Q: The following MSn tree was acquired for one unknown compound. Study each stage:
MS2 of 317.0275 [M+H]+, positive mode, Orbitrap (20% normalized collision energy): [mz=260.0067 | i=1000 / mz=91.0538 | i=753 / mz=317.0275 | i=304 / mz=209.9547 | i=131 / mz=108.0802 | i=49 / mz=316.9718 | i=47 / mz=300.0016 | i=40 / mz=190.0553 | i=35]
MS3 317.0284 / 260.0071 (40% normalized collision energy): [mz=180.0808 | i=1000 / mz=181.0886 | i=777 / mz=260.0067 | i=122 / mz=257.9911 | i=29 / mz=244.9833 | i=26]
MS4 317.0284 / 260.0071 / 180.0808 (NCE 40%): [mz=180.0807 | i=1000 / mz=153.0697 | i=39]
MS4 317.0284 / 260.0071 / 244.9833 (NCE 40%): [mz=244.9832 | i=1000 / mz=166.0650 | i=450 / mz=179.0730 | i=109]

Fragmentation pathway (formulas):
C15H14BrN2O+, minus C2H3NO gives C13H11BrN+, minus BrH gives C13H10N+
C15H14BrN2O+, minus C2H3NO gives C13H11BrN+, minus CH3 gives C12H8BrN+
formula	C15H13BrN2O
smiles	O=C1CNC(c2ccccc2)c2cc(Br)ccc2N1
